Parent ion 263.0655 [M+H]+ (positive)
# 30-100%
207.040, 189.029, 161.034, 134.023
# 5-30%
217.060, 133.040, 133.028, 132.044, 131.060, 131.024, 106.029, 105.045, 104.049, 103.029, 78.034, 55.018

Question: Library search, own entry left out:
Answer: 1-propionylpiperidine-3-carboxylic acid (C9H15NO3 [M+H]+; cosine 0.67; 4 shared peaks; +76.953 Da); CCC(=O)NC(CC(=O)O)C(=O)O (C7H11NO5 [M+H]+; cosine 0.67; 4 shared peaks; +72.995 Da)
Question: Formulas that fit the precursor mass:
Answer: C5H13ClF2N6S (+1.2 ppm), C10H12F2N2O2S (-2.0 ppm), C12H10N2O5 (-2.9 ppm); 15 CHNOPSFCl formulas within 5 ppm
Question: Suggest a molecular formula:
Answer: C12H10N2O5
Question: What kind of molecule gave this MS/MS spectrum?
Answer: Organoheterocyclic compounds > Diazanaphthalenes > Benzodiazines
Question: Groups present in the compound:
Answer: carboxylic acid; benzene ring
Question: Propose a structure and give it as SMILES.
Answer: CCn1nc(C(=O)O)c(=O)c2cc3c(cc21)OCO3
Question: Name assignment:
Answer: cinoxacin
Question: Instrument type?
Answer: Orbitrap ID-X
Question: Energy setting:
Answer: 60% (normalized)
